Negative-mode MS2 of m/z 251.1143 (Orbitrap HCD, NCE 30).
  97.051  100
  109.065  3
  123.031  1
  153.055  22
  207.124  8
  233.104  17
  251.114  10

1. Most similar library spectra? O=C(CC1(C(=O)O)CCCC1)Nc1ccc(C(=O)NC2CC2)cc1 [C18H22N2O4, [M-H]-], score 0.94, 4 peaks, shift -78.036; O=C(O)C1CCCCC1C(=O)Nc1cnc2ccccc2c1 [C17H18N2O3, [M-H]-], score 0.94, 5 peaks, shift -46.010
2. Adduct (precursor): [M-H]-
3. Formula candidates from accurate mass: C6H17ClN8O (+0.8 ppm), C11H16N4O3 (-2.6 ppm), C11H19ClF2N2 (+4.3 ppm); 6 CHNOPSFCl formulas within 5 ppm
4. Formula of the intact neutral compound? C11H16N4O3
5. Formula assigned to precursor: C11H15N4O3-
6. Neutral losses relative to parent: H2O (water) to 233.104
7. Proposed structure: Cc1nc(NC(=O)C2CCCC(C(=O)O)C2)n[nH]1
